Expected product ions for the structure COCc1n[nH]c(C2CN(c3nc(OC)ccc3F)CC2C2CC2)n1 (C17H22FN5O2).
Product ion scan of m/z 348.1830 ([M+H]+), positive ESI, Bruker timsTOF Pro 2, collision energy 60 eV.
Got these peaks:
155.062 100
178.055 75
113.028 67
133.065 60
140.039 60
191.062 52
91.055 50
77.039 50
123.036 44
111.012 42
150.059 36
147.080 35
